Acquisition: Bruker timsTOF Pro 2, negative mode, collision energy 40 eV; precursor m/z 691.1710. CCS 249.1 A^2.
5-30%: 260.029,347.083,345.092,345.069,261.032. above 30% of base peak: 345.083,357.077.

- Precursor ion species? [2M-H]-
- State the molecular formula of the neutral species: C16H15FN4O2S
